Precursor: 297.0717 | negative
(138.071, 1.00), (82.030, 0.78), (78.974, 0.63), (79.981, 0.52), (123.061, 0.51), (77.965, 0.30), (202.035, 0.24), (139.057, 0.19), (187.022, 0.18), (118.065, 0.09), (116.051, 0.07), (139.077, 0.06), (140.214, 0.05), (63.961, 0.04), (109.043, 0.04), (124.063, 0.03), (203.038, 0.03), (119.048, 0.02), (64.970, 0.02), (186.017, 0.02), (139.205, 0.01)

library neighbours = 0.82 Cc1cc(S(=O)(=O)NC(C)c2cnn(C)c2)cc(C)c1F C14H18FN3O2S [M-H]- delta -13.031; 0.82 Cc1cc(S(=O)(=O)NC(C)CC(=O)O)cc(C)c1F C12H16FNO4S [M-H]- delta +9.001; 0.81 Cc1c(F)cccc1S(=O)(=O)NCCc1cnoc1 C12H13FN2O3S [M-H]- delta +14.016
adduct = [M-H]-
formula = C13H15FN2O3S
fragments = 123.061 C8H8F-, 82.030 C4H4NO-, 79.981 H2NO2S-, 78.974 HNO2S-, 77.965 NO2S-
smiles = c1(S(=O)(=O)NCc2ocnc2C)cc(C)c(F)c(C)c1
instrument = Bruker timsTOF Pro 2
collision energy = 60 eV
ccs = 166.8
